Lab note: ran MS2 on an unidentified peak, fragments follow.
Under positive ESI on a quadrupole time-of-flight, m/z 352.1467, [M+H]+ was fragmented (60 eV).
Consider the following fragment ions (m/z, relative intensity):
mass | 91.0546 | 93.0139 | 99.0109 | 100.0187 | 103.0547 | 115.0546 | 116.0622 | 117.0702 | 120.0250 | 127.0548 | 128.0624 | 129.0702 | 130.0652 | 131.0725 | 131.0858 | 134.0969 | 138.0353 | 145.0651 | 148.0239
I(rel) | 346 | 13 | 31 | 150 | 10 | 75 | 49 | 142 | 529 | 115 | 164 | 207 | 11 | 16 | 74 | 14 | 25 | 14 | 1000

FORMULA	C20H18FN3O2
GROUPS	amide, lactam, nitrile, benzene ring, aryl fluoride
SMILES	CN1C(=O)CC(CNC(=O)c2ccc(F)c(C#N)c2)C1c1ccccc1
